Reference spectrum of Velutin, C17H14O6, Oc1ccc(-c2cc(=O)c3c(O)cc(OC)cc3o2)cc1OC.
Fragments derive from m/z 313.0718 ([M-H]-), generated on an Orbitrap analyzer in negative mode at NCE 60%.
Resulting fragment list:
(255.0288, 100), (268.0367, 4), (269.0443, 27), (281.0445, 3), (283.0237, 26), (297.0394, 52)
